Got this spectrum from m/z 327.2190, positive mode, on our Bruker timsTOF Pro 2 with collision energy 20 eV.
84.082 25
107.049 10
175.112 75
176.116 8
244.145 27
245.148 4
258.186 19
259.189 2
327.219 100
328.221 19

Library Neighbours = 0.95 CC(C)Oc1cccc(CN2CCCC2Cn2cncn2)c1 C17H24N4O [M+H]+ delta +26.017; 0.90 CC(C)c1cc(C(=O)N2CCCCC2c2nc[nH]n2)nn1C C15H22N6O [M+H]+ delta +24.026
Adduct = [M+H]+
Formula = C19H26N4O
Diagnostic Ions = 84.082 = tetrahydropyridinium (piperidine type)
Groups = tertiary amine; benzene ring; piperidine
Smiles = c1cc(CN2CCCC(n3cncn3)C2)cc(OC2CCCC2)c1
